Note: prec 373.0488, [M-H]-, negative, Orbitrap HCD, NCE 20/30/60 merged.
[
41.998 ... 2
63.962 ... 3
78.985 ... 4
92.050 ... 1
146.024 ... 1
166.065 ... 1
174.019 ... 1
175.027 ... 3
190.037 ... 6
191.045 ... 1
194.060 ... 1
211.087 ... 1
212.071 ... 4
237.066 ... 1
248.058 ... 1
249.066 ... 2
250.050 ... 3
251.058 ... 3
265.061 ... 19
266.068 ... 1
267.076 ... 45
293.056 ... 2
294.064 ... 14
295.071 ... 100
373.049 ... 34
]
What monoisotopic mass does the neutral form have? 374.0573
Formula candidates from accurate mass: C18H15O7P (+1.4 ppm), C17H14N2O6S (-3.2 ppm), C7H18ClF3N6O2S2 (-3.3 ppm), C13H16ClN4O5P (+3.7 ppm); 96 CHNOPSFCl formulas within 5 ppm
Predicted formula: C17H14N2O6S
MS2 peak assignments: 295.071 C16H11N2O4-; 267.076 C15H11N2O3-; 265.061 C15H9N2O3-
Name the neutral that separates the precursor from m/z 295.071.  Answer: CH2O2S
Are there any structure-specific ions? 41.998 = cyanate
How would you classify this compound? Organoheterocyclic compounds > Benzopyrans > 1-benzopyrans
Give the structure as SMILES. CS(=O)(=O)Nc1cc2occ(NC=O)c(=O)c2cc1Oc1ccccc1
What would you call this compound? Iguratimod
